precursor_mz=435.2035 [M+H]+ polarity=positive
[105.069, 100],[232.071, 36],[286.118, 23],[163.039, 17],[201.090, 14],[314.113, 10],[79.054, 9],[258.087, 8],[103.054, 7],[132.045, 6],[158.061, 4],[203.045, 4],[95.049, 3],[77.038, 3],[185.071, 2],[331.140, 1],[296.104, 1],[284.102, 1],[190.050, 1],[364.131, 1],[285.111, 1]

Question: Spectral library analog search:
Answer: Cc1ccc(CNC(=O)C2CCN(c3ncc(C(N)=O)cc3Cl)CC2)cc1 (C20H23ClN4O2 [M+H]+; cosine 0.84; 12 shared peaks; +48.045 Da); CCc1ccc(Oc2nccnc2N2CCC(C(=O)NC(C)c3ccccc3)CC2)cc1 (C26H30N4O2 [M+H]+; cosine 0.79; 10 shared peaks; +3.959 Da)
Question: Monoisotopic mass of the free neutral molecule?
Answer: 434.1954
Question: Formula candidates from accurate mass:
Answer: C18H32Cl2N6O2 (-0.4 ppm), C24H26N4O4 (+1.9 ppm), C15H31N8O3PS (-3.5 ppm); 76 CHNOPSFCl formulas within 5 ppm
Question: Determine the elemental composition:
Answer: C24H26N4O4
Question: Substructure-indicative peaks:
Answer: 77.038 = phenyl
Question: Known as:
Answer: METHYL 2-(4-CARBAMOYLPIPERIDIN-1-YL)-4-OXO-3-(2-PHENYLETHYL)-3,4-DIHYDROQUINAZOLINE-7-CARBOXYLATE
Question: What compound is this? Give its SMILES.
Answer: COC(=O)c1ccc2c(=O)n(CCc3ccccc3)c(N3CCC(C(N)=O)CC3)nc2c1
Question: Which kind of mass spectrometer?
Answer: Orbitrap ID-X
Question: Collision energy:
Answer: NCE 60%
